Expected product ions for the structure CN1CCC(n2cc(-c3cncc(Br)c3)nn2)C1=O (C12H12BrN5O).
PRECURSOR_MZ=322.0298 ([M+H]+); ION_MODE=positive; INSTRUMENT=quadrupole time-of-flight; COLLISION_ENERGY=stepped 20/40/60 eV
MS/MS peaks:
0-5% at m/z 266.0287	234.9884	181.9614	169.9605	143.0615.
5-30% at m/z 294.0247	222.9875	144.0687	96.0450	90.0344.
30-100% at m/z 322.0299	195.9638	117.0456	99.0683	98.0605.
